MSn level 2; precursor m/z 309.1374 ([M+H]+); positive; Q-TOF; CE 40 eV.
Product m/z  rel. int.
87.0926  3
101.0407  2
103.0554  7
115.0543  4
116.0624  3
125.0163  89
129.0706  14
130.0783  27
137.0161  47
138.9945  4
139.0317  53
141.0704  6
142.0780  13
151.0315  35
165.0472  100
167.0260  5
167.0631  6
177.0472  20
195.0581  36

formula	C16H21ClN2O2
name	1-[4-(4-chlorophenyl)oxane-4-carbonyl]pyrrolidin-3-amine
smiles	NC1CCN(C(=O)C2(c3ccc(Cl)cc3)CCOCC2)C1
